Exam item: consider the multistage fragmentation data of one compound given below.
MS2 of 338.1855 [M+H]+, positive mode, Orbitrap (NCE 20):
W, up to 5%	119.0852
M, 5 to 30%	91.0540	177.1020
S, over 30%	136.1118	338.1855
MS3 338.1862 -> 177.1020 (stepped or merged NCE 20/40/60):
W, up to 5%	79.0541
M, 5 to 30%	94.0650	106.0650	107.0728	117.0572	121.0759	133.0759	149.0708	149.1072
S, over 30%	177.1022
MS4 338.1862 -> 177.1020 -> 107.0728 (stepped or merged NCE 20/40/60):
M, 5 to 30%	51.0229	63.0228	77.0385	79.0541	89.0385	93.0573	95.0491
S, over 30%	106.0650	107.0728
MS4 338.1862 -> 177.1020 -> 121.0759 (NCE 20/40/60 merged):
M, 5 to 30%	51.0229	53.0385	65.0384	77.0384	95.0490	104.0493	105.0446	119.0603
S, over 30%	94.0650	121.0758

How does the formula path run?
C20H24N3O2+ -(C10H11NO)-> C10H13N2O+ -(C3H4NO)-> C7H9N+
C20H24N3O2+ -(C10H11NO)-> C10H13N2O+ -(C3H4O)-> C7H9N2+
{"formula": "C20H23N3O2", "smiles": "CCN1C(=O)Cc2cc(NC(=O)NCCCc3ccccc3)ccc21"}
